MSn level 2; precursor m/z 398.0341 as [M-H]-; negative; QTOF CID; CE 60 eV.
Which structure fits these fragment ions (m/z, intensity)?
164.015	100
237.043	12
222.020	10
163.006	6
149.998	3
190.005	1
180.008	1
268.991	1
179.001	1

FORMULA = C14H14ClN5O5S
SMILES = CCOC(=O)c1c(Cl)c2ncc(S(=O)(=O)Nc3nonc3C)cc2n1C
